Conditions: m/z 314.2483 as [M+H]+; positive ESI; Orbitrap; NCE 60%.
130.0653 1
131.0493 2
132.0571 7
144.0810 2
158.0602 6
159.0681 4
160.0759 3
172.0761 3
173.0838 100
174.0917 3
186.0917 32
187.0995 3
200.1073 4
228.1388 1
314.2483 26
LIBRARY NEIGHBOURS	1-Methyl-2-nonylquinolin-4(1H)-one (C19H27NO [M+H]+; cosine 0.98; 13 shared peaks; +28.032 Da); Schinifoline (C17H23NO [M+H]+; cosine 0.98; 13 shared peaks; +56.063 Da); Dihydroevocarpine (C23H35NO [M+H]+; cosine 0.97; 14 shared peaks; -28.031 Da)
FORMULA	C21H31NO
FRAGMENTS	200.1073 C13H14NO+; 187.0995 C12H13NO+; 186.0917 C12H12NO+; 174.0917 C11H12NO+; 173.0838 C11H11NO+; 159.0681 C10H9NO+; 158.0602 C10H8NO+
SMILES	CCCCCCCCCCCc1cc(=O)c2ccccc2n1C
NAME	1-Methyl-2-undecylquinolin-4(1H)-one
MAIN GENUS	Tetradium
